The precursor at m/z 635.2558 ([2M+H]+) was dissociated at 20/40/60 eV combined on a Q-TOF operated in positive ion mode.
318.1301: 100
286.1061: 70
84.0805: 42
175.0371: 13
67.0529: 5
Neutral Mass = 317.1239
Formula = C15H18F3NO3
Fragments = 175.0371 C8H6F3O+, 84.0805 C5H10N+, 67.0529 C5H7+
Smiles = C1(COC)CCC1NC(=O)Cc1cccc(OC(F)(F)F)c1
